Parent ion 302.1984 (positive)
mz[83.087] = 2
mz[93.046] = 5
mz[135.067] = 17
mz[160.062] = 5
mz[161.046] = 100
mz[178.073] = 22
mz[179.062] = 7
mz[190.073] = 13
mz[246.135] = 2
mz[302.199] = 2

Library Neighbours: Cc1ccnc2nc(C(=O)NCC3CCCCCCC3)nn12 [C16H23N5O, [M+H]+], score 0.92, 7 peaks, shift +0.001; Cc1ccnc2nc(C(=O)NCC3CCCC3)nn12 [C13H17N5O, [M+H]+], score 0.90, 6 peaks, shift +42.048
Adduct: [M+H]+
Neutral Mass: 301.1903
Candidate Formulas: C16H23N5O (+2.9 ppm), C16H31NS2 (+4.4 ppm), C15H27NO5 (+7.3 ppm); 10 CHNOPSFCl formulas within 10 ppm
Formula: C16H23N5O
Smiles: c1cc(C)n2nc(C(=O)N3CCCC3CC(C)(C)C)nc2n1
Name: 2-(2,2-dimethylpropyl)-1-{7-methyl-[1,2,4]triazolo[1,5-a]pyrimidine-2-carbonyl}pyrrolidine
Instrument: Bruker timsTOF Pro 2
Collision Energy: 40 eV
Ccs: 175.7
